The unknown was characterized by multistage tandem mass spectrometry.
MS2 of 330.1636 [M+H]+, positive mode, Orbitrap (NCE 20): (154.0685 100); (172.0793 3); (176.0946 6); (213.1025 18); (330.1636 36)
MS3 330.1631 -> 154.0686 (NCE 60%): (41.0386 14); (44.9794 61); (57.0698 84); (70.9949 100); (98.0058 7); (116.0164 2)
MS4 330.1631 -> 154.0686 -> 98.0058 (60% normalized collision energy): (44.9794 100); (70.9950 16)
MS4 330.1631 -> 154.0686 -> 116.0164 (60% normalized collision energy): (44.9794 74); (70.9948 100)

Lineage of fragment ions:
C18H24N3OS+ -(C10H12N2O)-> C8H12NS+ -(C4H8)-> C4H4NS+
{"formula": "C18H23N3OS", "smiles": "CC(C)(C)c1nc(CNc2ccc3c(c2)CCCC(=O)N3)cs1"}
